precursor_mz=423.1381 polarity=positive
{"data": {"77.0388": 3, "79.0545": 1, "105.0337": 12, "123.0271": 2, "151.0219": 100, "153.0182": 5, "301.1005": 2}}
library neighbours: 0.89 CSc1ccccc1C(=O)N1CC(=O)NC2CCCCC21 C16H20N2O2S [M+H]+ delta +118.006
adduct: [M+H]+
neutral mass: 422.1300
formula: C23H22N2O4S
precursor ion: C23H23N2O4S+
smiles: COc1cc(NC(=O)c2cc3c(s2)CCC3)c(OC)cc1NC(=O)c1ccccc1
instrument: Bruker timsTOF Pro 2
collision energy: 40 eV
ccs: 212.9
